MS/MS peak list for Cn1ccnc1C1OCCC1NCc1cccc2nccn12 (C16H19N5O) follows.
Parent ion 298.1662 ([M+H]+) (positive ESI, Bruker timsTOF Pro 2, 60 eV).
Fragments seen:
77.0392 105
78.0345 137 C5H4N+
95.0607 97 C5H7N2+
104.0498 208 C7H6N+
119.0612 313 C7H7N2+
131.0610 999 C8H7N2+
146.0715 109 C8H8N3+
